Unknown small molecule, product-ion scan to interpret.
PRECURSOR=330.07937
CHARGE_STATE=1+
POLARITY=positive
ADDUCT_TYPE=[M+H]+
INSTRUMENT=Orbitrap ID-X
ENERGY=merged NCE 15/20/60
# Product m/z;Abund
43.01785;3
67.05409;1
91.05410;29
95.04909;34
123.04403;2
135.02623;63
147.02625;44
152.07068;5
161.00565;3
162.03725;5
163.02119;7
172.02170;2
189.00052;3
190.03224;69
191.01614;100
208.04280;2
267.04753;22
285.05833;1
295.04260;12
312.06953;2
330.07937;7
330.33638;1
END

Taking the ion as [M+H]+, the neutral mass is 330.07937 - 1.0073 = 329.0721 Da.
Tolerance 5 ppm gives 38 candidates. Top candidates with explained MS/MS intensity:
C17H15NO4S -0.3 ppm, 100%
C8H17FN5O4PS -0.6 ppm, 100%
C12H16ClN5O2S +2.3 ppm, 91%
C10H15N7O2S2 -2.3 ppm, 95%
C11H16N5O3PS +2.9 ppm, 91%
Rather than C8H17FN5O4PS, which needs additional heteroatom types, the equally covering C17H15NO4S is selected (-0.3 ppm, RDBE 11).
Consistent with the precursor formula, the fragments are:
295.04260 C17H11O3S+, loss of H5NO
267.04753 C16H11O2S+, loss of CH5NO2
191.01614 C10H7O2S+, loss of C7H9NO2
190.03224 C10H8NOS+, loss of C7H8O3
147.02625 C9H7S+, loss of C8H9NO4
135.02623 C8H7S+, loss of C9H9NO4
95.04909 C6H7O+, loss of C11H9NO3S
Interpreted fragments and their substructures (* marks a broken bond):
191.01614 *Cc1c(C(=O)O)sc2ccccc12
147.02625 *Cc1c(*)sc2ccccc12
135.02623 *c1sc2ccccc2c1*
95.04909 *Cc1ccc(C)o1
It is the C17H15NO4S compound drawn as Cc1ccc(CC(=O)NCc2c(C(=O)O)sc3ccccc23)o1.
